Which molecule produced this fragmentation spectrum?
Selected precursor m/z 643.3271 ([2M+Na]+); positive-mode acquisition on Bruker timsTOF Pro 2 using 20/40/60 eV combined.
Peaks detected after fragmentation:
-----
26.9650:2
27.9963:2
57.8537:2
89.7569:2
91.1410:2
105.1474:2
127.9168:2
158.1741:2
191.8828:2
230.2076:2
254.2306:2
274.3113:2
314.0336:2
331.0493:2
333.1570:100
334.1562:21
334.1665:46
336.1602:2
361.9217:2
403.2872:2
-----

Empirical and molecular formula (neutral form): C19H22N2O2. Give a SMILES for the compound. Cc1cccc(C2(NC(=O)c3ocnc3C3CC3)CCCC2)c1.
